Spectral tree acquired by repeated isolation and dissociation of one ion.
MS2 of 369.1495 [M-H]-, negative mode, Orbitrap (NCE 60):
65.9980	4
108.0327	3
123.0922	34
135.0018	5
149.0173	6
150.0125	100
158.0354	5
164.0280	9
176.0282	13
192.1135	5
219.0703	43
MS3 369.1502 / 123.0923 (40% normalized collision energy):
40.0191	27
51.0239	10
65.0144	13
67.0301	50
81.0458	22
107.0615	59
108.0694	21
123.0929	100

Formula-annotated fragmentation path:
C18H21N6OS-, minus C11H10N4OS gives C7H11N2-
{"formula": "C18H22N6OS", "smiles": "CC(C)(C)c1[nH]ncc1C(=O)N1CCN(c2ncnc3sccc23)CC1"}
